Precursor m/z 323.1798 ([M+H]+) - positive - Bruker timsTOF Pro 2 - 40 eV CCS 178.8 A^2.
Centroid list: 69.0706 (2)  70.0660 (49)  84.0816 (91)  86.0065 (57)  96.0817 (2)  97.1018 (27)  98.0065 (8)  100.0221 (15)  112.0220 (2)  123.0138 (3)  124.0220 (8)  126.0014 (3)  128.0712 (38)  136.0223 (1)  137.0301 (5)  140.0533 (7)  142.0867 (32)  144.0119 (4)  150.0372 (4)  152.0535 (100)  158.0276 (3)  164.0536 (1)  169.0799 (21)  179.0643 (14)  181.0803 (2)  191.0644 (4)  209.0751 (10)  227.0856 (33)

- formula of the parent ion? C17H27N2O2S+
- What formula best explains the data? C17H26N2O2S
- Degrees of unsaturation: 6
- 2D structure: C1CCC(c2nccs2)N(C(=O)COC2CCCCC2C)C1
- Name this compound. 2-[(2-methylcyclohexyl)oxy]-1-[2-(1,3-thiazol-2-yl)piperidin-1-yl]ethan-1-one
